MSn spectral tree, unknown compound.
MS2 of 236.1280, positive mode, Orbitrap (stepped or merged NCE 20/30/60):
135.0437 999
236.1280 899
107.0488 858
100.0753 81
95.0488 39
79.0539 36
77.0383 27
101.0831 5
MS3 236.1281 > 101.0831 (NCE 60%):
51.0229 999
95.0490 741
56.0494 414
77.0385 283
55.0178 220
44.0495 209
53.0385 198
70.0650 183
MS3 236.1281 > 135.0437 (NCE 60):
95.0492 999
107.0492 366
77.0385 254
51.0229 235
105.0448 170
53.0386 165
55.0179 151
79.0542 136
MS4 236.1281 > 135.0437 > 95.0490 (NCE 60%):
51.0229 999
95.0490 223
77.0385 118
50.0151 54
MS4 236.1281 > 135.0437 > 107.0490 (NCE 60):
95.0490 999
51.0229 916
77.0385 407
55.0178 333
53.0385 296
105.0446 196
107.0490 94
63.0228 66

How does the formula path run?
C13H18NO3+ -(C8H7O2)-> C5H11NO+
C13H18NO3+ -(C5H11NO)-> C8H7O2+ -(C2O)-> C6H7O+
C13H18NO3+ -(C5H11NO)-> C8H7O2+ -(CO)-> C7H7O+
Note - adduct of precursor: [M+H]+. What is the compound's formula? C13H17NO3. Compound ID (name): 4-[(2-methylmorpholin-4-yl)methyl]benzoic acid. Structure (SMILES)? CC1CN(Cc2ccc(C(=O)O)cc2)CCO1.
